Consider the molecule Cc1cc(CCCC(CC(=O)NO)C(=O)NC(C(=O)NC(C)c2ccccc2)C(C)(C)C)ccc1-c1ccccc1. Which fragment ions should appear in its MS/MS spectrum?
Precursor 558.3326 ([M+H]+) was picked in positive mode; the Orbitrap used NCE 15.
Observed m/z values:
525.311;4.3|437.244;12.6|235.180;5.8|218.154;2.0|122.096;4.4|105.070;7.2|86.096;100.0
